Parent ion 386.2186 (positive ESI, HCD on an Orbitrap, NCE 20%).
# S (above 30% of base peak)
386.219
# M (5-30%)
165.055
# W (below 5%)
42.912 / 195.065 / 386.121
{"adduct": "[M+H]+", "formula": "C20H27N5O3", "fragments": "165.055 C9H9O3+", "smiles": "CCNc1cc(C)nc(N2CCN(C(=O)c3ccc(OC)c(OC)c3)CC2)n1"}
